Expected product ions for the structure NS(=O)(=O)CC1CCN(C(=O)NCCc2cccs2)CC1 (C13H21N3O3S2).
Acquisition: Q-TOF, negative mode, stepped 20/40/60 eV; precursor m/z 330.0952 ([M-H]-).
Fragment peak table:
picco 177.0703 int. 100 C6H13N2O2S-
picco 79.9811 int. 11 H2NO2S-
picco 78.9730 int. 8 HNO2S-
picco 330.0952 int. 4 C13H20N3O3S2-
